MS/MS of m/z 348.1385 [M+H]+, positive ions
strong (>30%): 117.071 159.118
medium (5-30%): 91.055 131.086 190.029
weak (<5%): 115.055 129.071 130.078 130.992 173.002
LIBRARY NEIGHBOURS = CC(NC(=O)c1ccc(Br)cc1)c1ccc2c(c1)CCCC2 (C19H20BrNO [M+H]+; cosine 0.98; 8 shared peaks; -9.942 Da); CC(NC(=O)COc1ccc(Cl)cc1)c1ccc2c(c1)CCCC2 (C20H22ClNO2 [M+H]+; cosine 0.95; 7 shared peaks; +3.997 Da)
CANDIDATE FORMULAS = C12H24F3N3OS2 (-0.2 ppm), C14H22FN3O4S (-0.8 ppm), C17H21N3O3S (+2.5 ppm), C13H20F2N5O2P (-3.0 ppm), C14H22F5NOS (-8.7 ppm); 73 CHNOPSFCl formulas within 10 ppm
FORMULA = C17H21N3O3S
PRECURSOR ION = C17H22N3O3S+
FRAGMENTS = 159.118 C12H15+, 131.086 C10H11+, 117.071 C9H9+
SMILES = C1CCCc2ccc(C(C)NC(=O)CS(=O)(=O)c3ncc[nH]3)cc21
INSTRUMENT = Bruker timsTOF Pro 2
COLLISION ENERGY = stepped 20/40/60 eV
CCS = 184.0
